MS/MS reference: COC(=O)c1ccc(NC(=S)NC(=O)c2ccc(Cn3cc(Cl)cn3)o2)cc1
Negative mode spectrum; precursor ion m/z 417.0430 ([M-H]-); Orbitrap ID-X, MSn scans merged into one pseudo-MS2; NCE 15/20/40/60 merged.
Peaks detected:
above 30% of base peak: m/z 41.9982 224.0221
5-30%: m/z 100.9907
below 5%: m/z 57.9750 116.0369 175.0498 358.0586
